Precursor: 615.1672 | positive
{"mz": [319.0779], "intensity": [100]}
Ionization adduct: [2M+Na]+. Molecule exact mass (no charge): 296.0885. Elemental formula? C13H11F3N4O. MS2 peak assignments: 319.0779 C13H11F3N4NaO+. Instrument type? Bruker timsTOF Pro 2. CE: 20 eV. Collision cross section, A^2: 236.7.
